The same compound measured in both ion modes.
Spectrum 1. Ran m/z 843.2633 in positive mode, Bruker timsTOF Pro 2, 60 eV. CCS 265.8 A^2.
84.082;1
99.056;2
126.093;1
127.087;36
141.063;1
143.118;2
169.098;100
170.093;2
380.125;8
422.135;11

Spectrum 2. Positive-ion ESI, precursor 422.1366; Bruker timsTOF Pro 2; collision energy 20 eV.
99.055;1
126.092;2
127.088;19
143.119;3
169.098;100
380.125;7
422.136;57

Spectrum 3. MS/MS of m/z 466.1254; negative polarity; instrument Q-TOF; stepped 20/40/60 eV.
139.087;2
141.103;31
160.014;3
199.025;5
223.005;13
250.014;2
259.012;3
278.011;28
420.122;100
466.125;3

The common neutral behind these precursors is 421.1280 from 843.2633 as [2M+H]+, 421.1293 from 422.1366 as [M+H]+, 421.1272 from 466.1254 as [M+HCOO]-.
Q: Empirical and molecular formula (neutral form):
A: C17H22F3N3O4S
Q: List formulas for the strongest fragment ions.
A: from the [2M+H]+ precursor, 380.125 C15H21F3N3O3S+, 169.098 C8H13N2O2+, 127.087 C6H11N2O+
Q: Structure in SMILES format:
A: FC(F)(F)c1cc(CNC(=O)N2CCC(NC(C)=O)CC2)cc(S(C)(=O)=O)c1
